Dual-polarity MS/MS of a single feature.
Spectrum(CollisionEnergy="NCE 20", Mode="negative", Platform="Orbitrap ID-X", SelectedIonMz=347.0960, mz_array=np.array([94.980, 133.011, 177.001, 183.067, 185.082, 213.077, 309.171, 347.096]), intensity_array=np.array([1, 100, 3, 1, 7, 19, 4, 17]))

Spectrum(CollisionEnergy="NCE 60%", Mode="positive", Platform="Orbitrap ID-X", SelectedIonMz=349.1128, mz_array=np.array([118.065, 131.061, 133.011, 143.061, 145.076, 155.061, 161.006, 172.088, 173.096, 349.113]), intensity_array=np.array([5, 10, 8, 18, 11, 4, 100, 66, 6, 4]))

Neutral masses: 348.1033 from 347.0960 as [M-H]-, 348.1055 from 349.1128 as [M+H]+.
formula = C19H16N4OS
fragments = from the [M-H]- precursor, 213.077 C11H9N4O-, 185.082 C10H9N4-, 133.011 C8H5S-
smiles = Cn1cc(-c2ccc(CNC(=O)c3cc4ccccc4s3)cn2)cn1
